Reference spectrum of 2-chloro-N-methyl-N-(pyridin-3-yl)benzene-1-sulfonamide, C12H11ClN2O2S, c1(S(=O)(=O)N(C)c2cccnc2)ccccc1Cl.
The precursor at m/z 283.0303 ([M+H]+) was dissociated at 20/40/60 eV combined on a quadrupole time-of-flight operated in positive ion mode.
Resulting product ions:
strong (>30%): 107.061 108.068 283.031
medium (5-30%): 79.042 80.049
CCS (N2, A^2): 155.8
